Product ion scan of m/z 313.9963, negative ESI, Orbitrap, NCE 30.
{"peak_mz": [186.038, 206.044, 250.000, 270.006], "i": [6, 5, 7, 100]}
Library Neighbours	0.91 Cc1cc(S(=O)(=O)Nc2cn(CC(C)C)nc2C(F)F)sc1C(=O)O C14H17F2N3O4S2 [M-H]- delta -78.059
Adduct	[M-H]-
Candidate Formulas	C12H10FNO4S2 (+0.2 ppm), C8H11Cl2N3O6 (+3.4 ppm), C11H5F3N3O3P (+4.8 ppm); 36 CHNOPSFCl formulas within 5 ppm
Formula	C12H10FNO4S2
Fragments	270.006 C11H9FNO2S2-; 250.000 C11H8NO2S2-
Smiles	c1cscc1S(=O)(=O)Nc1c(F)ccc(C)c1C(=O)O
